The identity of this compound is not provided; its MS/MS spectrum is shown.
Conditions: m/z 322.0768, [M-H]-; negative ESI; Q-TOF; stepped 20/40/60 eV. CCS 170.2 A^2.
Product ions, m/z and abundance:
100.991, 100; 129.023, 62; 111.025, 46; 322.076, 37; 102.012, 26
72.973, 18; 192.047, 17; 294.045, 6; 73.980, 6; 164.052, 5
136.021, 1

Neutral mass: 323.0837
Identify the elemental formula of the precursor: C15H14ClFN3O2-
Which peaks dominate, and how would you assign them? 294.045 C13H10ClFN3O2-; 192.047 C10H7FNO2-; 164.052 C9H7FNO-; 129.023 C5H6ClN2-; 111.025 C6H4FO-; 100.991 C3H2ClN2-
Identify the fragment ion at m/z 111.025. C6H4FO-
Name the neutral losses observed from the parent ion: C2H4 (ethylene) to 294.045
So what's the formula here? C15H15ClFN3O2
Equivalents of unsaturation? 9
Groups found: amide; benzene ring; pyrazole; aryl fluoride; aryl chloride
Structure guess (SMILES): CCn1ncc(Cl)c1C(=O)NC1CCOc2ccc(F)cc21
